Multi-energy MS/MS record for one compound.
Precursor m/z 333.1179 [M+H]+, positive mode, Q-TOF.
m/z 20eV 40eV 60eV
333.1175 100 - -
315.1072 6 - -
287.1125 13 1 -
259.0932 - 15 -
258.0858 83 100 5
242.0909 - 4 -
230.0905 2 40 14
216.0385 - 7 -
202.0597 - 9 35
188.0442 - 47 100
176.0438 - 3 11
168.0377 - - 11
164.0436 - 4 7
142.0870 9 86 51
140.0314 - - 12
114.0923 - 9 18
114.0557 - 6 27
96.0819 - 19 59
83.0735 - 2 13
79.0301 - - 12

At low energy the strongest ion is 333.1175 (C13H16F3N4O3+), but at high energy 188.0442 (C7H5F3N3+) outgrows it.
{"fragments": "287.1125 C12H14F3N4O+; 258.0858 C11H11F3N3O+; 230.0905 C10H11F3N3+; 202.0597 C8H7F3N3+; 188.0442 C7H5F3N3+; 176.0438 C6H5F3N3+; 142.0870 C7H12NO2+; 114.0923 C6H12NO+", "formula": "C13H15F3N4O3", "smiles": "O=C(O)CN1CCCCC(Nc2ccc(C(F)(F)F)nn2)C1=O"}
